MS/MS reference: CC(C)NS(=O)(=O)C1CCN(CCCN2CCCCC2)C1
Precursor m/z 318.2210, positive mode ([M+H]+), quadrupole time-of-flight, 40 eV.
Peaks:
30-100%: 98.0971	126.1283	233.1325. 5-30%: 82.0661	84.0815	148.0438	191.0859	205.1015. 0-5%: 70.0659	110.0971	163.0547	318.2219.
CCS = 171.2
